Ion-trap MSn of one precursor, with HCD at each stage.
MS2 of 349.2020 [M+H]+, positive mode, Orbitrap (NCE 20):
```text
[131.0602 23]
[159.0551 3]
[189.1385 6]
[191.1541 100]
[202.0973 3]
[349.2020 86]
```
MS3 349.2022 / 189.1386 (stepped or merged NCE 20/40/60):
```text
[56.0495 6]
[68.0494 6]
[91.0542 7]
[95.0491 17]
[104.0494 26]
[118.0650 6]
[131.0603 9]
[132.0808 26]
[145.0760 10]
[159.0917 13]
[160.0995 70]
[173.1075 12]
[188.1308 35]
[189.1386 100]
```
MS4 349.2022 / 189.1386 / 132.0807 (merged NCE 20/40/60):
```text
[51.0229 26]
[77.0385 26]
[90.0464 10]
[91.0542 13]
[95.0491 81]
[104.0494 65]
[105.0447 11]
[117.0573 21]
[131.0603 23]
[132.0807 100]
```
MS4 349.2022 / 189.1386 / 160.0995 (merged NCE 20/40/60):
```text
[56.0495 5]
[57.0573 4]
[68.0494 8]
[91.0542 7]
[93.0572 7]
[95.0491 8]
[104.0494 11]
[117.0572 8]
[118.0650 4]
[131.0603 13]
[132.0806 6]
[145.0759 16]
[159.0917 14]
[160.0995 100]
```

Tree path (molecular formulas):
C21H25N4O+, minus C9H8N2O gives C12H17N2+, minus C3H7N gives C9H10N+
C21H25N4O+, minus C9H8N2O gives C12H17N2+, minus C2H5 gives C10H12N2+
Predicted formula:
C21H24N4O
Any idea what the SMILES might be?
CCC1CN(c2ccccc2)CCN1C(=O)Cc1c[nH]c2ncccc12
